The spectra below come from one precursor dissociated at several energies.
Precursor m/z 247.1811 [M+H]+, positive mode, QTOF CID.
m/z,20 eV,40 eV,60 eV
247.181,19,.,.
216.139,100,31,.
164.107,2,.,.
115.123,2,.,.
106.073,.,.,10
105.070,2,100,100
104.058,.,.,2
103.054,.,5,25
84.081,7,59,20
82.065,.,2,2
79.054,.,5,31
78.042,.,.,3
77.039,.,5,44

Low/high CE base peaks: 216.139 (C14H18NO+) / 105.070 (C8H9+).
{"fragments": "216.139 C14H18NO+; 105.070 C8H9+; 103.054 C8H7+; 84.081 C5H10N+; 79.054 C6H7+; 77.039 C6H5+", "formula": "C15H22N2O", "name": "1-{2-[(methylamino)methyl]pyrrolidin-1-yl}-2-(3-methylphenyl)ethan-1-one", "smiles": "CNCC1CCCN1C(=O)Cc1cccc(C)c1"}
